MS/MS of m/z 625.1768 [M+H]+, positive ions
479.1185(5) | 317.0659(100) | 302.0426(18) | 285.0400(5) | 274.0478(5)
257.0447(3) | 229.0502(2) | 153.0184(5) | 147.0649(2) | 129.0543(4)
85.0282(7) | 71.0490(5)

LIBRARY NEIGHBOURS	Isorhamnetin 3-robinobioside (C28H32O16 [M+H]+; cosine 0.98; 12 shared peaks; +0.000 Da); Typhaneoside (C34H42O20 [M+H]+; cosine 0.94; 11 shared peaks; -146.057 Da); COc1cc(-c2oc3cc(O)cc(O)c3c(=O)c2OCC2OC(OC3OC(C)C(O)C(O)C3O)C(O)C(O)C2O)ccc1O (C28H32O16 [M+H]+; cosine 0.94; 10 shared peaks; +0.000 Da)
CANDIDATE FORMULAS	C34H30ClN4O4P (+0.3 ppm), C28H32O16 (+0.8 ppm), C21H29F5N4O12 (-1.1 ppm), C40H25N4O2P (-3.2 ppm), C29H35F6O2PS2 (-4.0 ppm); 526 CHNOPSFCl formulas within 5 ppm
FORMULA	C28H32O16
NP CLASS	Shikimates and Phenylpropanoids > Flavonoids > Flavonols
SMILES	COc1cc(-c2oc3cc(O)cc(O)c3c(=O)c2OC2OC(CO)C(O)C(O)C2OC2OC(C)C(O)C(O)C2O)ccc1O
NAME	Isorhamnetin 3-neohesperidoside
REPORTED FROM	Calendula officinalis, Zea mays
INSTRUMENT	Orbitrap ID-X
COLLISION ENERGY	NCE 15/20/60 merged
